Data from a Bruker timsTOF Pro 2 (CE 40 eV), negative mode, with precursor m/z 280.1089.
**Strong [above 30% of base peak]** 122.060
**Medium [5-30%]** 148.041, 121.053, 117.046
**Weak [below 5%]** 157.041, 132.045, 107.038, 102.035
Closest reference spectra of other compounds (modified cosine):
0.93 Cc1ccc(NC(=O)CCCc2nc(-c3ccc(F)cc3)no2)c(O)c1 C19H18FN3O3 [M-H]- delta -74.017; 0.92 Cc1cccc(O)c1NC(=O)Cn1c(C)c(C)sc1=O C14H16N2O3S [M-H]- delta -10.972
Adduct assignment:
[M-H]-
Monoisotopic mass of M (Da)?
281.1164
So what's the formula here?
C16H15N3O2
Parent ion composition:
C16H14N3O2-
Detected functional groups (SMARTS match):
amide; phenol; benzene ring; pyrazole
SMILES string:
Cc1cccc(NC(=O)Cn2ncc3ccccc32)c1O
